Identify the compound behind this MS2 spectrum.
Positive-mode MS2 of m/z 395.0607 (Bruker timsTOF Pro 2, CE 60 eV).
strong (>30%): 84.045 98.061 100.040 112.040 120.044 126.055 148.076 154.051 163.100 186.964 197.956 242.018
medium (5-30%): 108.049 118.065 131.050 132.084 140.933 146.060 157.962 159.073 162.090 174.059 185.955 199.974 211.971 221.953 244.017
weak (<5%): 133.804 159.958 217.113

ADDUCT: [M+H]+
FORMULA: C17H19BrN2O4
SMILES: CC1(C)CN(C(=O)CCN2C(=O)CCC2=O)c2ccc(Br)cc2O1
